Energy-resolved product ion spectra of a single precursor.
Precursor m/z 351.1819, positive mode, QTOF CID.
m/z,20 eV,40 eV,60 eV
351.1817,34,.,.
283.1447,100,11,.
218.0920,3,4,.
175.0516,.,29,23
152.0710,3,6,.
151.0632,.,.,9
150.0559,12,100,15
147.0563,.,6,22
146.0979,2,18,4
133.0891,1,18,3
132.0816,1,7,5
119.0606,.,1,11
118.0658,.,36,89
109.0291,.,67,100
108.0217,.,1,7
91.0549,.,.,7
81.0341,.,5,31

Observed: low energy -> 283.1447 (C17H19N2O2+) base peak; high energy -> 109.0291 (C6H5O2+) base peak.
Question: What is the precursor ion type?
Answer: [M+H]+
Question: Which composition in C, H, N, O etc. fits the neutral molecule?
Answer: C20H22N4O2
Question: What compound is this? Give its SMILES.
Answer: O=C(NCCn1ccnc1)c1ccoc1CN1c2ccccc2CC1C
